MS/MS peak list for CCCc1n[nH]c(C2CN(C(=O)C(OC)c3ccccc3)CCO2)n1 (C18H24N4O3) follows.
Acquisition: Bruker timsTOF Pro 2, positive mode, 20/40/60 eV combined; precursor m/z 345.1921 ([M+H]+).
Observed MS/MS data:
m/e & Intensity \\
77.039 & 8 \\
91.054 & 29 \\
104.051 & 8 \\
105.070 & 10 \\
109.064 & 6 \\
121.065 & 13 \\
138.103 & 38 \\
174.092 & 43 \\
202.087 & 6 \\
214.134 & 17 \\
285.171 & 100 \\
313.166 & 99 \\
345.192 & 15 \\
